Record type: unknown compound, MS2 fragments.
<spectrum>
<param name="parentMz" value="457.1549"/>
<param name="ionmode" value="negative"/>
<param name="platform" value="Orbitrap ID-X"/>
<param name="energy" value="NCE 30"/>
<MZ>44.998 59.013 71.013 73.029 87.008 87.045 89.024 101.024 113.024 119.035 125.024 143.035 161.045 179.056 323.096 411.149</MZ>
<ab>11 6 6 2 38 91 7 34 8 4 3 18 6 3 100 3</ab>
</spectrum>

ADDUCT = [M+HCOO]-
FORMULA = C16H28O12
SMILES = CC(C)C(=O)OCC1OC(OC2OC(CO)C(O)C(O)C2O)C(O)C(O)C1O
